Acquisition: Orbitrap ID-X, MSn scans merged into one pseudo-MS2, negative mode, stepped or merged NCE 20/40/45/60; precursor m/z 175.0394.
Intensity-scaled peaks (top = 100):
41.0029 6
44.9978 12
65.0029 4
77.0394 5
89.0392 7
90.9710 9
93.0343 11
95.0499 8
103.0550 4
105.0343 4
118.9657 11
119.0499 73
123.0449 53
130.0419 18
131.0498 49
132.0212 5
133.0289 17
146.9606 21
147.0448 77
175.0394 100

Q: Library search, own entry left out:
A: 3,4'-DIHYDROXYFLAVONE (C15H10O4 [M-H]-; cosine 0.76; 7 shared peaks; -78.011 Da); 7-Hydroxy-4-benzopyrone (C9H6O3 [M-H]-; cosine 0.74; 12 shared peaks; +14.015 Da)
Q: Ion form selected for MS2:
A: [M-H]-
Q: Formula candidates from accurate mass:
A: C5H9ClN4O (+1.1 ppm), C8H10F2S (-2.6 ppm), C5H8F4O2 (+3.6 ppm), C10H8O3 (-3.8 ppm)
Q: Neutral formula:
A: C10H8O3
Q: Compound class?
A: Phenylpropanoids and polyketides > Coumarins and derivatives > Hydroxycoumarins
Q: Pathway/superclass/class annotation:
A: Shikimates and Phenylpropanoids / Coumarins
Q: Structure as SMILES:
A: c12cc(O)ccc1c(C)cc(=O)o2
Q: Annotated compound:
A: 4-methylumbelliferone
